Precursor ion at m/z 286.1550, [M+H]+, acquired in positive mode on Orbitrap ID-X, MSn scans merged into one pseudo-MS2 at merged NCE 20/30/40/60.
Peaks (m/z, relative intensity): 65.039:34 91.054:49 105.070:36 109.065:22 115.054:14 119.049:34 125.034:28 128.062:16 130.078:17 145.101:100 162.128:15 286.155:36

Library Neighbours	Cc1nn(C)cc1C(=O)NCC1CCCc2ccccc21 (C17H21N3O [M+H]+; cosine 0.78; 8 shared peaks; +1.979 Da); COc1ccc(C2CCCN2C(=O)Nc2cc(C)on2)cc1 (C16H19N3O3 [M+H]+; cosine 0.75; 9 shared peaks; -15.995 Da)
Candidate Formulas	C16H19N3O2 (0.0 ppm), C7H21FN7O2P (-0.4 ppm), C8H21ClFN7O (-1.0 ppm), C13H23ClF3N (+2.1 ppm), C13H20FN3O3 (-4.0 ppm); 11 CHNOPSFCl formulas within 5 ppm
Formula	C16H19N3O2
Precursor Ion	C16H20N3O2+
Smiles	Cc1cc(NC(=O)N2CCC(c3ccccc3C)C2)no1
